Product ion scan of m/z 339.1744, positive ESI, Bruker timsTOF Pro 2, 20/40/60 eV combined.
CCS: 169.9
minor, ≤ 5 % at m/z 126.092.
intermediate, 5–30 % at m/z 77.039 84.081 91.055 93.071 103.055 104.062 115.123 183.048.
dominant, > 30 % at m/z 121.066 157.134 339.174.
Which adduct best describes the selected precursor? [M+H]+
Anyone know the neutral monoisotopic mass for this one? 338.1664
Elemental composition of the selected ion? C17H27N2O3S+
List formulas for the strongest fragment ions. 183.048 C9H11O2S+, 157.134 C8H17N2O+, 115.123 C6H15N2+, 103.055 C8H7+, 84.081 C5H10N+
Assign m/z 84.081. C5H10N+
Loss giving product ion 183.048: C8H16N2O
Telltale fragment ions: 91.055 = benzyl/tropylium; 77.039 = phenyl
Identify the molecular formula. C17H26N2O3S
Unsaturation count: 6
Contained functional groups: amide, tertiary amine, benzene ring, pyrrolidine
Report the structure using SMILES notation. CC(=O)N1CCC(CN(C)C(C)c2ccc(S(C)(=O)=O)cc2)C1
